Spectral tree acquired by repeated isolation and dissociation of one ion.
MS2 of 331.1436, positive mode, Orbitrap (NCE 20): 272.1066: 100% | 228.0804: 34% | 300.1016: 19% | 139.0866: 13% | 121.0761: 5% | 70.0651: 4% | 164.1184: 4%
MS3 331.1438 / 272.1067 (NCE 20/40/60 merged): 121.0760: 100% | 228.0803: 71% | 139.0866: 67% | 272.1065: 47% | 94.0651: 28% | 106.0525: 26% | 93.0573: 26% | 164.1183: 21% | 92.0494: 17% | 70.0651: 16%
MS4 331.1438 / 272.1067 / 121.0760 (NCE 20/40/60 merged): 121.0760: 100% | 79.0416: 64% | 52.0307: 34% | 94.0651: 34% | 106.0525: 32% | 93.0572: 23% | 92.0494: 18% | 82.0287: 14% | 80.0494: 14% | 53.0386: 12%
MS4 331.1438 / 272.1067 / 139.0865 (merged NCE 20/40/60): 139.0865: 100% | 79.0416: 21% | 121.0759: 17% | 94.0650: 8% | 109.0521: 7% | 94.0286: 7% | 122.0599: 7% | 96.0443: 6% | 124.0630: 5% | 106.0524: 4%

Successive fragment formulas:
C13H23N4O4S+, minus C2H5NO gives C11H18N3O3S+, minus C4H9NO3S gives C7H9N2+
Q: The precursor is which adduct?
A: [M+H]+
Q: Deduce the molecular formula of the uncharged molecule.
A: C13H22N4O4S
Q: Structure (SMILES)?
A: CN(CC(=O)NC)c1cccc(S(=O)(=O)NCCOCC)n1
